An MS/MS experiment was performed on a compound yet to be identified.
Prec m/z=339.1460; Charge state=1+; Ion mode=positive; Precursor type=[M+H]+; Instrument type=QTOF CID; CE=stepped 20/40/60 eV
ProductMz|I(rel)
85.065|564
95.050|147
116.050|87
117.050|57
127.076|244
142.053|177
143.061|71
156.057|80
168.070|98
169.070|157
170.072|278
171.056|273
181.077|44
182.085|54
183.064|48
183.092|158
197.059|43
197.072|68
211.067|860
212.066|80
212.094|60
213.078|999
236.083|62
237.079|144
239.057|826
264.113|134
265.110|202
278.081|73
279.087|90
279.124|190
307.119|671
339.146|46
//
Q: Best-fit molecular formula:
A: C18H18N4O3
Q: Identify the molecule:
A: 2-[4-(5-{[1-(methoxymethyl)cyclopropyl]methyl}-1,2,4-oxadiazol-3-yl)phenoxy]pyrimidine
Q: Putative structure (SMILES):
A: COCC1(Cc2nc(-c3ccc(Oc4ncccn4)cc3)no2)CC1
